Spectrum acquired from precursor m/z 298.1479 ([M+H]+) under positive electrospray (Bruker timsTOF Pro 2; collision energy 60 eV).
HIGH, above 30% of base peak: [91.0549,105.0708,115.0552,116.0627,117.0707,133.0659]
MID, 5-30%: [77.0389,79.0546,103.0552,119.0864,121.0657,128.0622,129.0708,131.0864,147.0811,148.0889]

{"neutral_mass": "297.1399", "precursor_ion": "C15H24NO3S+", "fragments": "117.0707 C9H9+, 105.0708 C8H9+, 91.0549 C7H7+", "diagnostic_ions": "91.0549 = benzyl/tropylium, 77.0389 = phenyl", "formula": "C15H23NO3S", "smiles": "COc1cc(C)c(S(=O)(=O)N2CCCC2)cc1C(C)C"}
